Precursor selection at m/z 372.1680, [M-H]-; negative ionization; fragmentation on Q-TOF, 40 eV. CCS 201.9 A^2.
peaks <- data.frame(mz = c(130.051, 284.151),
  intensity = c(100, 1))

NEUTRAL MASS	373.1750
FORMULA	C18H23N5O4
FRAGMENTS	130.051 C5H8NO3-
SMILES	Cc1cc(C)nc(-n2nc(C)c(CC(=O)N3CCOC(C(=O)O)C3)c2C)n1
NAME	4-{2-[1-(4,6-dimethylpyrimidin-2-yl)-3,5-dimethyl-1H-pyrazol-4-yl]acetyl}morpholine-2-carboxylic acid
